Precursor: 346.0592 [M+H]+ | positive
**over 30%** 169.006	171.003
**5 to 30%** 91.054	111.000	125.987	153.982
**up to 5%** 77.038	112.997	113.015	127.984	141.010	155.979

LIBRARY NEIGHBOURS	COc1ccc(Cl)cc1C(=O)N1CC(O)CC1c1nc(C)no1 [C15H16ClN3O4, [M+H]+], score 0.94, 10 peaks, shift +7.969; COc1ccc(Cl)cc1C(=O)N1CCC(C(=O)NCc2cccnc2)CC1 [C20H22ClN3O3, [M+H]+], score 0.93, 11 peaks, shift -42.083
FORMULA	C16H12ClN3O4
GROUPS	amide, methoxy, benzene ring, aryl chloride
SMILES	COc1ccc(Cl)cc1C(=O)Nc1cccc(-c2noc(=O)[nH]2)c1
NAME	5-chloro-2-methoxy-N-[3-(5-oxo-4,5-dihydro-1,2,4-oxadiazol-3-yl)phenyl]benzamide
INSTRUMENT	Bruker timsTOF Pro 2
COLLISION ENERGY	40 eV
CCS	186.4
